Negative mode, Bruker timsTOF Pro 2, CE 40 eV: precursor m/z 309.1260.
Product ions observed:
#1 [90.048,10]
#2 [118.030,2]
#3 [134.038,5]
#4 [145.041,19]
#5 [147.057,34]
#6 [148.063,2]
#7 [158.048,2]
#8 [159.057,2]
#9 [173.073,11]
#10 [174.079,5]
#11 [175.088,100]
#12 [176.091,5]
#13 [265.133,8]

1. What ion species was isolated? [M-H]-
2. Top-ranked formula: C18H18N2O3
3. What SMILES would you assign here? O=C(O)c1ccc(CN2CCN3CCOc4cccc2c43)cc1
4. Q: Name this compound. 4-({4-oxa-1,10-diazatricyclo[7.3.1.0,5,13]trideca-5,7,9(13)-trien-10-yl}methyl)benzoic acid
